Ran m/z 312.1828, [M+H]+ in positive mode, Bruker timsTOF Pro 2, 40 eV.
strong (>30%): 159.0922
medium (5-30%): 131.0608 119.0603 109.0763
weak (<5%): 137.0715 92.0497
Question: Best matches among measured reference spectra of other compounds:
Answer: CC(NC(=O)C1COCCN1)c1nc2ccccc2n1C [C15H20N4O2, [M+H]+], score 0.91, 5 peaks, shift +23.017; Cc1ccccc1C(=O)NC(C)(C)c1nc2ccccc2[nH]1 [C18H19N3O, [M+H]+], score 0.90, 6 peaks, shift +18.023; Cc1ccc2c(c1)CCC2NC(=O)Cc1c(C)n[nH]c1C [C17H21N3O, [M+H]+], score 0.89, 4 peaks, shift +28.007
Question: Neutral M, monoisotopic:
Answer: 311.1746
Question: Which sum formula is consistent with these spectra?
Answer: C17H21N5O
Question: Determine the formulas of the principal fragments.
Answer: 159.0922 C10H11N2+, 131.0608 C8H7N2+, 119.0603 C7H7N2+, 109.0763 C6H9N2+, 92.0497 C6H6N+
Question: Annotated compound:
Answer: N-[1-(1H-1,3-benzodiazol-2-yl)propyl]-2-(3,5-dimethyl-1H-pyrazol-4-yl)acetamide
Question: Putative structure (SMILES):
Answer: CCC(NC(=O)Cc1c(C)n[nH]c1C)c1nc2ccccc2[nH]1
